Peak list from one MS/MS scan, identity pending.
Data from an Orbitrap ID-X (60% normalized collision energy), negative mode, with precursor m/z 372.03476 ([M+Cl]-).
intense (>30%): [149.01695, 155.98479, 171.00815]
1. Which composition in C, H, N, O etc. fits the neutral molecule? C15H16ClN3O2S
2. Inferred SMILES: COc1cc(NC(=S)NCc2cccnc2)c(OC)cc1Cl
3. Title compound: 1-(4-chloro-2,5-dimethoxyphenyl)-3-(pyridin-3-ylmethyl)thiourea
